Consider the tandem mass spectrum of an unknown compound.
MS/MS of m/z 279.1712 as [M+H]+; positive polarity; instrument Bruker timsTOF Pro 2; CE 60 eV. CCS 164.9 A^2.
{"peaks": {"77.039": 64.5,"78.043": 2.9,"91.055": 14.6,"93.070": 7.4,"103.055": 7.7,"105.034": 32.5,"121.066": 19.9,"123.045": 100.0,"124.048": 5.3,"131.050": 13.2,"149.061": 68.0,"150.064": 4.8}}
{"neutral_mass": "278.1630", "precursor_ion": "C15H23N2O3+", "fragments": "149.061 C9H9O2+, 123.045 C7H7O2+, 77.039 C6H5+", "diagnostic_ions": "91.055 = benzyl/tropylium; 77.039 = phenyl", "formula": "C15H22N2O3", "rdbe": "6", "groups": "secondary amine, tertiary amine, benzene ring, morpholine", "smiles": "CN1CCOC(CNCc2ccc3c(c2)OCCO3)C1"}
